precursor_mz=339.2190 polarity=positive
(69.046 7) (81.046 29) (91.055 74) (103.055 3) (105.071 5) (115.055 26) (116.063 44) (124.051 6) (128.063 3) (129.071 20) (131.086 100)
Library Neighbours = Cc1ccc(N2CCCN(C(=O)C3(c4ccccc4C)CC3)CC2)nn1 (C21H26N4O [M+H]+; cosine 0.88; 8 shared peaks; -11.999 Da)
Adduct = [M+H]+
Formula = C20H26N4O
Diagnostic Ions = 91.055 = benzyl/tropylium
Smiles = C1(Cn2cc(CNC(=O)NC3CCc4c(C)cccc43)cn2)CCC1
Instrument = Bruker timsTOF Pro 2
Collision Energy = 60 eV
Ccs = 192.9
